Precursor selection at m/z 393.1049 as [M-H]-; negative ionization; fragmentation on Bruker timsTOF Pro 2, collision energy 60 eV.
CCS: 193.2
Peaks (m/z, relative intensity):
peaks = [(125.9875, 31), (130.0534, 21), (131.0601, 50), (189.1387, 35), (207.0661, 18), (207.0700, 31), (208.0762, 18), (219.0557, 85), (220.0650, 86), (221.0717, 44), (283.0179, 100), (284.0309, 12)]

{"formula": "C19H23ClN2O3S", "name": "N-(2-butyl-2,3-dihydro-1H-isoindol-4-yl)-2-chloro-5-methoxybenzene-1-sulfonamide", "smiles": "CCCCN1Cc2cccc(NS(=O)(=O)c3cc(OC)ccc3Cl)c2C1"}
